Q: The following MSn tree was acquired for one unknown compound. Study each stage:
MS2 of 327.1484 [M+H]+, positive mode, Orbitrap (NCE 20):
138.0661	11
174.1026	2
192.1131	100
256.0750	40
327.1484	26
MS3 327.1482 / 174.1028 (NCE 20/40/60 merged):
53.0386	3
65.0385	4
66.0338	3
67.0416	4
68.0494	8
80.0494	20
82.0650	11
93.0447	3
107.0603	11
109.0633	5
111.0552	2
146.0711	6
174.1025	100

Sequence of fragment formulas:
C14H23N4O3S+, minus C4H11NO3S gives C10H12N3+
FORMULA	C14H22N4O3S
SMILES	O=S(=O)(C1CCN(c2nccc(CO)n2)CC1)N1CCCC1
